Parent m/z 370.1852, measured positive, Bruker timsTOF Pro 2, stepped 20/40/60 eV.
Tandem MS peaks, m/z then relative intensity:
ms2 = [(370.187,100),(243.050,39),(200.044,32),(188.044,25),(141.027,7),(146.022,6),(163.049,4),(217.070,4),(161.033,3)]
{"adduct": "[M+H]+", "formula": "C17H22F3N5O", "fragments": "243.050 C9H6F3N4O+; 217.070 C8H8F3N4+; 200.044 C8H5F3N3+; 188.044 C7H5F3N3+", "smiles": "c12ccc(C(F)(F)F)cn1c(CNC(=O)NCC1(CCC)CCC1)nn2"}
